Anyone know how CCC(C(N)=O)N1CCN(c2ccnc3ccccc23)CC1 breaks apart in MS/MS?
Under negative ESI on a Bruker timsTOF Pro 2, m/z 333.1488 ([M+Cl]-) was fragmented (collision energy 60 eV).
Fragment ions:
{"m_z": [102.0349,115.0427,116.0503,158.0728,183.0802,184.0886,194.0726,196.0885], "intensity": [0.039,0.036,0.043,0.038,0.106,1.000,0.036,0.118], "ion": ["","","","","","C11H10N3-","","C12H10N3-"]}
Collision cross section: 181.4
